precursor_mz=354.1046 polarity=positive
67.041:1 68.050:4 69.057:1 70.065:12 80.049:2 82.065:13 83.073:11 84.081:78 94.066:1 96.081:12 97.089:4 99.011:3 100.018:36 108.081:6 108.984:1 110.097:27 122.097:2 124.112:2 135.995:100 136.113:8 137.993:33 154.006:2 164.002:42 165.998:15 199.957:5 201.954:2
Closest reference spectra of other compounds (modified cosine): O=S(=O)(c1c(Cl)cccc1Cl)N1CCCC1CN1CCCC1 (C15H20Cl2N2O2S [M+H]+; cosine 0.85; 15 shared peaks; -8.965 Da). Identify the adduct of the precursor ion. [M+H]+. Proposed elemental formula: C16H20ClN3O2S. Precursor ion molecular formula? C16H21ClN3O2S+. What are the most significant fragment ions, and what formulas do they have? 135.995 C7H3ClN+, 110.097 C7H12N+, 100.018 C7H2N+, 84.081 C5H10N+, 82.065 C5H8N+. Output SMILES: N#Cc1ccc(S(=O)(=O)N2CCCC2CN2CCCC2)cc1Cl. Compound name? 2-chloro-4-({2-[(pyrrolidin-1-yl)methyl]pyrrolidin-1-yl}sulfonyl)benzonitrile. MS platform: Bruker timsTOF Pro 2. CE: 60 eV. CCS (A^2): 182.9.
